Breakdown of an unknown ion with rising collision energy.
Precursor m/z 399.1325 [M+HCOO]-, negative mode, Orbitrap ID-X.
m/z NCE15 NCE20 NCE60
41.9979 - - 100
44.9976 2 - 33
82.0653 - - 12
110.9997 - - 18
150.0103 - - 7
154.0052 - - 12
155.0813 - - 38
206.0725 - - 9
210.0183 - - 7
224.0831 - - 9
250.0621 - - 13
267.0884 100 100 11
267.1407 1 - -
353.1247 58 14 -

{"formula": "C17H23ClN2O4", "smiles": "COC(=O)CCNC(=O)C(CC(C)C)NC(=O)c1ccc(Cl)cc1"}
